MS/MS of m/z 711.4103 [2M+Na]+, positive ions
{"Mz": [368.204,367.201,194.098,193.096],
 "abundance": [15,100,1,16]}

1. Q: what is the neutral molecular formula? C20H28N2O3
2. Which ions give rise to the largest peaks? 193.096 C8H14N2NaO2+
3. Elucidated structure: COc1ccc(C2(NC(=O)CCNC(=O)C3CC3C)CCCC2)cc1
4. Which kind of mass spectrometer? Bruker timsTOF Pro 2
5. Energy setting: stepped 20/40/60 eV
6. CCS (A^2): 257.0
